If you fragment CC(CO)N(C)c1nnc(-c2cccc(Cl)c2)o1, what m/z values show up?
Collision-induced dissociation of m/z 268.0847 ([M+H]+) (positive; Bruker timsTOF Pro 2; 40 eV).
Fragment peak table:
#ProductMz	Abundance
111.0001	100
138.9949	88
75.0232	5
129.0108	3
